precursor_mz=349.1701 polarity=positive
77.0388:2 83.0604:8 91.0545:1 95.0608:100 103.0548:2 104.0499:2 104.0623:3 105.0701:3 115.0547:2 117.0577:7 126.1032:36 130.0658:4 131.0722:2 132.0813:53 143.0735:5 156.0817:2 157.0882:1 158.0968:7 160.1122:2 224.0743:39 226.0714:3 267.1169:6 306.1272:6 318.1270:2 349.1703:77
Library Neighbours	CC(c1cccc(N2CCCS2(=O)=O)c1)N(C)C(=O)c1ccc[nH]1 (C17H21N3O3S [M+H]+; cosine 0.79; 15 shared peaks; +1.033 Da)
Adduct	[M+H]+
Neutral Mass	348.1620
Formula	C17H24N4O2S
Groups	tertiary amine, aniline nitrogen, sulfonamide, benzene ring, imidazole
Smiles	n1(C)ccnc1CN(C)C(C)c1cccc(N2CCCS2(=O)=O)c1
Instrument	Bruker timsTOF Pro 2
Collision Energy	stepped 20/40/60 eV
Ccs	174.3
